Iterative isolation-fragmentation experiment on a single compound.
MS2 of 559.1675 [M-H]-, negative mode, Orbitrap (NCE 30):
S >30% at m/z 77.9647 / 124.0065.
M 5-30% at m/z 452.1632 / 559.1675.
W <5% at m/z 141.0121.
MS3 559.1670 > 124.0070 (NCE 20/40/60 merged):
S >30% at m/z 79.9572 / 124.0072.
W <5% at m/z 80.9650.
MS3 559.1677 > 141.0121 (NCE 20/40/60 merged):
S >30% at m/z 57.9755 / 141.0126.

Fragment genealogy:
C26H31N4O6S2- -(C21H26N2O5S)-> C5H5N2OS-
FORMULA: C26H32N4O6S2
SMILES: CCNS(=O)(=O)NC(=O)c1csc(CN(CCCc2ccccc2)C(=O)c2cc(OC)c(C)c(OC)c2)n1
